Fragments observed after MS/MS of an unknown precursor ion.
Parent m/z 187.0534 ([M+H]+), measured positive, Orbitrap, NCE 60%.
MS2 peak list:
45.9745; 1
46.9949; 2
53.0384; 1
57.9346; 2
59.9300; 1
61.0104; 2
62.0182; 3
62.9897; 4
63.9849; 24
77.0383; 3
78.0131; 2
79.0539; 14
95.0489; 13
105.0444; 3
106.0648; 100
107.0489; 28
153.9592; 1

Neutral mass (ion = [M+H]+): 187.0534 - 1.0073 = 186.0461 Da.
Of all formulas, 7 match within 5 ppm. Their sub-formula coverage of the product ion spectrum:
C7H10N2O2S -0.9 ppm, 98%
C6H12ClFO3 +1.2 ppm, 0%
C5H4F2N6 -2.3 ppm, 4%
C7H7F5 -3.6 ppm, 1%
C15H6 -4.4 ppm, 9%
For C7H10N2O2S, m/z 106.0648 corresponds to C7H8N+; C15H6 offers no such fragment.
Top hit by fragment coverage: C7H10N2O2S [-0.9 ppm, RDBE 4]
Major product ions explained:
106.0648 C7H8N+, loss of H3NO2S
79.0539 C6H7+, loss of CH4N2O2S
77.0383 C6H5+, loss of CH6N2O2S; phenyl
63.9849 H2NOS+, loss of C7H9NO
Cleaved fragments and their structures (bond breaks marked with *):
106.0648 *c1ccc(CN)cc1
79.0539 *c1ccc(*)cc1
77.0383 *c1ccc(*)cc1
What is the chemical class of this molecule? Benzene and substituted derivatives / Benzenesulfonamides
Record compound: mafenide [C7H10N2O2S] NCc1ccc(S(N)(=O)=O)cc1
